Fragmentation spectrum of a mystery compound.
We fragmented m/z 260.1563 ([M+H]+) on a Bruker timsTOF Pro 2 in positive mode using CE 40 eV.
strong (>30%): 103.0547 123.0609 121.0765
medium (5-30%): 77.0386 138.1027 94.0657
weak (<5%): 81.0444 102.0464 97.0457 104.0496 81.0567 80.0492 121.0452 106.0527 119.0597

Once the [M+H]+ adduct is accounted for, M = 260.1563 - 1.0073 = 259.1490 Da.
Q: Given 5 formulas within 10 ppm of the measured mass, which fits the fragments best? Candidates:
C15H18FN3 +2.1 ppm, 100%
C12H19F2N3O -2.3 ppm, 68%
C14H23ClFN -4.9 ppm, 6%
C9H20F3N3O2 -6.7 ppm, 0%
C10H21N5OS +9.0 ppm, 40%
Best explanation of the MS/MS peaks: C15H18FN3 (+2.1 ppm, RDBE 8).
Assign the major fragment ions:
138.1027 C7H12N3+, loss of C8H7F
123.0609 C8H8F+, loss of C7H11N3
121.0765 C7H9N2+, loss of C8H10FN
103.0547 C8H7+, loss of C7H12FN3
94.0657 C6H8N+, loss of C9H11FN2
81.0444 C4H5N2+, loss of C11H14FN
77.0386 C6H5+, loss of C9H14FN3; phenyl
Record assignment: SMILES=CC(NC1CCc2[nH]ncc2C1)c1cccc(F)c1; formula=C15H18FN3
